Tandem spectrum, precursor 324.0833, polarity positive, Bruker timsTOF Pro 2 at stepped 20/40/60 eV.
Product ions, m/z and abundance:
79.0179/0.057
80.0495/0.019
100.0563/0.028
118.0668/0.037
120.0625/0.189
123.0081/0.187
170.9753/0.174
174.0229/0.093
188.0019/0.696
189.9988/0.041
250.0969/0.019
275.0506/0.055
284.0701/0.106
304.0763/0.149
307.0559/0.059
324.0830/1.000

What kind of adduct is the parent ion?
[M+H]+
So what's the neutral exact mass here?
323.0751
What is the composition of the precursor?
C11H16F2N3O4S+
Which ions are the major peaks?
304.0763 C11H15FN3O4S+, 284.0701 C11H14N3O4S+, 188.0019 C6H6NO4S+, 170.9753 C6H3O4S+, 120.0625 C5H8F2N+
m/z 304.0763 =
C11H15FN3O4S+
What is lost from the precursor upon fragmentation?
FH (hydrogen fluoride) to 304.0763
Which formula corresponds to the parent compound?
C11H15F2N3O4S
Determine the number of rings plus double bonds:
5
Detected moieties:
amide, secondary amine, sulfonamide, piperidine, furan
Give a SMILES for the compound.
Cc1oc(C(=O)NC2CNCCC2(F)F)cc1S(N)(=O)=O
